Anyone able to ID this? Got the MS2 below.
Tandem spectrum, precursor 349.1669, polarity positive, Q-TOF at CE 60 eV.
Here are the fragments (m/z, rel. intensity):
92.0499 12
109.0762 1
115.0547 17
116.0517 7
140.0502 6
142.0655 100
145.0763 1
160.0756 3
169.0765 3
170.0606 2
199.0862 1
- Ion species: [M+H]+
- Neutral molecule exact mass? 348.1586
- Neutral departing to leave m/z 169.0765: C9H12N2O2
- Formula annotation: C20H20N4O2
- Functional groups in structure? amide; benzene ring; pyridine
- Propose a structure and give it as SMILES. Cc1cc(C(=O)NCCC(=O)NCc2ccccn2)nc2ccccc12
- Any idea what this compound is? 3-[(4-methylquinolin-2-yl)formamido]-N-[(pyridin-2-yl)methyl]propanamide
